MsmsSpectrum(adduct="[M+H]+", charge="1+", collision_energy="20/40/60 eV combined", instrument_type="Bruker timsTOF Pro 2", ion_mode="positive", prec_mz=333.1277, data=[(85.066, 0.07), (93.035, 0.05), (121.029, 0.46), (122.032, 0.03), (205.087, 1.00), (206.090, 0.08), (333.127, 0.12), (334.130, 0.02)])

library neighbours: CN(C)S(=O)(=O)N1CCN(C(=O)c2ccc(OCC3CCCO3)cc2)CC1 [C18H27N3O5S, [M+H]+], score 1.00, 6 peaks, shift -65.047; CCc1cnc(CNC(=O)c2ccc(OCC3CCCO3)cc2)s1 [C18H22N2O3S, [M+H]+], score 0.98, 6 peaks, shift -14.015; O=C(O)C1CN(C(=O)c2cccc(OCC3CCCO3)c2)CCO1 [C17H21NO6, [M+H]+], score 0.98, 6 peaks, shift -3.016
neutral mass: 332.1195
formula: C17H20N2O3S
precursor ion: C17H21N2O3S+
fragments: 205.087 C12H13O3+; 121.029 C7H5O2+; 93.035 C6H5O+; 85.066 C5H9O+
smiles: Cc1csc(CNC(=O)c2ccc(OCC3CCCO3)cc2)n1
